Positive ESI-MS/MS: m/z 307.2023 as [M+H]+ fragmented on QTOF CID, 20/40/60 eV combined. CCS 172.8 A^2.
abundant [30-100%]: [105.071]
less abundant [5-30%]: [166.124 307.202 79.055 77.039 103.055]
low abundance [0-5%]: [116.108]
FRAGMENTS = 166.124 C10H16NO+; 105.071 C8H9+; 103.055 C8H7+; 79.055 C6H7+; 77.039 C6H5+
FORMULA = C17H26N2O3
SMILES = Cc1ccc(CN(CCO)C(=O)NC(C)C2CCOC2)cc1
NAME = 1-(2-hydroxyethyl)-1-[(4-methylphenyl)methyl]-3-[1-(oxolan-3-yl)ethyl]urea
